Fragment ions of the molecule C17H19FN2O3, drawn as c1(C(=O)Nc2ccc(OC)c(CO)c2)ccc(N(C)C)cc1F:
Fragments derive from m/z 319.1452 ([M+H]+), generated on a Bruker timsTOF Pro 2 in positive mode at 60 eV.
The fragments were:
BEGIN PEAKS
166.0669 100
123.0483 37
97.0451 35
138.0717 29
109.0451 29
110.0525 17
77.0386 14
91.0545 13
END PEAKS
CCS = 177.2
